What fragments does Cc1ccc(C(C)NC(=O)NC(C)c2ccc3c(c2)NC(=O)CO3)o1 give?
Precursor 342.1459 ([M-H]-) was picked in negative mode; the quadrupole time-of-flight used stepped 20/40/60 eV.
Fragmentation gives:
m/z;intensity
342.146;100
146.061;38
191.083;33
174.056;24
163.088;22
144.046;15
124.077;7
119.050;5
234.089;5
217.062;5
161.072;2
CCS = 181.1
